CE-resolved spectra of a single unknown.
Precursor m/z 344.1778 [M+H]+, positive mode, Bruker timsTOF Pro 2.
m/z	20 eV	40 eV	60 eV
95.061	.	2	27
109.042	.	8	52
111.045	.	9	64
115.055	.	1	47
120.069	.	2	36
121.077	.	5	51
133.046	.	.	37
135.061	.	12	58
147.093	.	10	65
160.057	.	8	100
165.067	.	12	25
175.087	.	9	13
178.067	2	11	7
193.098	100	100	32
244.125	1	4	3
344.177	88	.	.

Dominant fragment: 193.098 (C10H13N2O2+) at low energy, 160.057 (C10H7FN+) at high energy.
Peak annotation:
193.098 C10H13N2O2+, 178.067 C10H9FNO+, 175.087 C10H11N2O+, 165.067 C8H9N2O2+, 160.057 C10H7FN+, 135.061 C9H8F+, 133.046 C9H6F+, 111.045 C6H7O2+
Determine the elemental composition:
C19H22FN3O2
Proposed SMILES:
Cn1ccnc1C1OCCCC1C(=O)N1CCc2c(F)cccc2C1
